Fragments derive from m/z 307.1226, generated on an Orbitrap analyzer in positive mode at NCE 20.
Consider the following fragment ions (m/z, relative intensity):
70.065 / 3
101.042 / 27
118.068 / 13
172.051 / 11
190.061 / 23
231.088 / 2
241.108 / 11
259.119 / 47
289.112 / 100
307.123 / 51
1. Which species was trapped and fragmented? [M+H]+
2. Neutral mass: 306.1150
3. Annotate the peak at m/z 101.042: C5H9S+
4. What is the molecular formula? C14H18N4O2S
5. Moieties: amide; alcohol; thioether; pyridine; pyrazole
6. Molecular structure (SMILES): CSCCC(CO)NC(=O)c1cc(-c2ccccn2)n[nH]1
